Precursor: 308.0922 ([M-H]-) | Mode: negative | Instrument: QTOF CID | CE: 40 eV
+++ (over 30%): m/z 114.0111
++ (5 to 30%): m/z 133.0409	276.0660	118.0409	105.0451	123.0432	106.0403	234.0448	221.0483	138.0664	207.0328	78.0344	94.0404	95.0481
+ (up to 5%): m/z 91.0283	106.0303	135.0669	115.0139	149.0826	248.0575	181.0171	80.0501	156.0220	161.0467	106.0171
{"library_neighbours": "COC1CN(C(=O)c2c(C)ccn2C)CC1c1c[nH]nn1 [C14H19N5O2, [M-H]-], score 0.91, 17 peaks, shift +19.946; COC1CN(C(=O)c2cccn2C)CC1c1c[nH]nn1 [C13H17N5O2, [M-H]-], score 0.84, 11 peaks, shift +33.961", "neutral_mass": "309.0993", "formula": "C13H16ClN5O2", "fragments": "276.0660 C12H11ClN5O-; 133.0409 C7H5N2O-; 114.0111 C5H5ClN-", "smiles": "COC1CN(C(=O)c2cc(Cl)cn2C)CC1c1c[nH]nn1", "name": "4-[(3S,4S)-1-(4-chloro-1-methyl-1H-pyrrole-2-carbonyl)-4-methoxypyrrolidin-3-yl]-1H-1,2,3-triazole"}
